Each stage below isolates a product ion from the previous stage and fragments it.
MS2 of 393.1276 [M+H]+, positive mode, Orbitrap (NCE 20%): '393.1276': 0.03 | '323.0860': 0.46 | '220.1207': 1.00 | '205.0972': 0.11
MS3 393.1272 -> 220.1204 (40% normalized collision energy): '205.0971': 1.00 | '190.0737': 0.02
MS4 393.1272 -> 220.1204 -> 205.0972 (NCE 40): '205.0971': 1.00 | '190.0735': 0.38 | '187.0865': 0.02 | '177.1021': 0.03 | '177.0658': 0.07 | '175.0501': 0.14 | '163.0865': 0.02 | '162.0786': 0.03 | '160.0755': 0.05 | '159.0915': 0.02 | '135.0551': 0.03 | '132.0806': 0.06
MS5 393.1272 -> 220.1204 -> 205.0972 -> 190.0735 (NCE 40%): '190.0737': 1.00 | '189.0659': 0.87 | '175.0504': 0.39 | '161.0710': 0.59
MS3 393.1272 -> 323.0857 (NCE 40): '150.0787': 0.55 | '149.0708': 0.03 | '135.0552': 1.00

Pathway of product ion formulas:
C19H22FN2O4S+ -(C7H6FO2S)-> C12H16N2O2+ -(CH3)-> C11H13N2O2+ -(CH3)-> C10H10N2O2+
C19H22FN2O4S+ -(C4H6O)-> C15H16FN2O3S+
1. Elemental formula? C19H21FN2O4S
2. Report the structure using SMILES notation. Cc1cc(F)ccc1S(=O)(=O)Nc1ccc2c(c1)N(C)C(=O)C(C)(C)CO2
